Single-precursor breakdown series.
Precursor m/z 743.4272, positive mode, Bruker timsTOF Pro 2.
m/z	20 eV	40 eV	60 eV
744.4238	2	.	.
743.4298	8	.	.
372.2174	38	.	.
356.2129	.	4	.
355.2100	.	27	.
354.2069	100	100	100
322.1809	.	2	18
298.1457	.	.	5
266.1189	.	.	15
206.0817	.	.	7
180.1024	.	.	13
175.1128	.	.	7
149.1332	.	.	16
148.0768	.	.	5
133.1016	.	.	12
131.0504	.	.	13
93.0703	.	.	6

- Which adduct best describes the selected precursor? [2M+H]+
- For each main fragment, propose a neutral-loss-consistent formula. 372.2174 C22H30NO4+, 354.2069 C22H28NO3+, 322.1809 C21H24NO2+, 180.1024 C10H14NO2+, 149.1332 C11H17+, 133.1016 C10H13+, 131.0504 C9H7O+
- Molecular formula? C22H29NO4
- Deduced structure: COC(=O)c1ccc(CCNC(=O)CC23CC4CC(CC(O)(C4)C2)C3)cc1
